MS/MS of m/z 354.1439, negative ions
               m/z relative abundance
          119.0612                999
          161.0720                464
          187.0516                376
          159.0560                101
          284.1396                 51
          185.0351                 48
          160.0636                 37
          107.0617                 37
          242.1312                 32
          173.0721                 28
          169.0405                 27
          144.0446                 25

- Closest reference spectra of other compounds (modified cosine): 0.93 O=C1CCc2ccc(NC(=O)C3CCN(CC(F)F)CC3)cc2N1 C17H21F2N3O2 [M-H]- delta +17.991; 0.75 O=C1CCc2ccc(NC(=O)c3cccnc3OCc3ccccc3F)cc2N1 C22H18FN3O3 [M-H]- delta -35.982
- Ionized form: [M-H]-
- Chemical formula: C17H20F3N3O2
- Product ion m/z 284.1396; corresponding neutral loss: CHF3
- Predicted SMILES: O=C1CCc2ccc(NC(=O)C3CCN(CC(F)(F)F)CC3)cc2N1
- Instrument: Bruker timsTOF Pro 2
- CE: 60 eV
- CCS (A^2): 187.9
